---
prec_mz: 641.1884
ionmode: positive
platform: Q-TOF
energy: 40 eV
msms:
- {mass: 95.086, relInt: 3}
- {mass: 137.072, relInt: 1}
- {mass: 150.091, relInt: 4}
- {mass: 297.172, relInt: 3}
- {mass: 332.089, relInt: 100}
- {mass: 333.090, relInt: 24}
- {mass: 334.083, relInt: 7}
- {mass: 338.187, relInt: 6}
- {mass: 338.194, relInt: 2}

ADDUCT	[2M+Na]+
FORMULA	C13H16ClN5O2
FRAGMENTS	150.091 C9H12NO+
SMILES	O=C(NC1CC(Cn2cccn2)CC1O)c1[nH]ncc1Cl
